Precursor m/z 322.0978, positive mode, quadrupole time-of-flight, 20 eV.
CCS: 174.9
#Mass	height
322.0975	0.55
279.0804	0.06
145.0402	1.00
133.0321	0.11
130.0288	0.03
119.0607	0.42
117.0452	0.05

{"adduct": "[M+H]+", "formula": "C13H15N5O3S", "precursor_ion": "C13H16N5O3S+", "fragments": "133.0321 C5H9O2S+", "smiles": "CC1(NC(=O)c2cccc(-n3cnnn3)c2)CCS(=O)(=O)C1"}
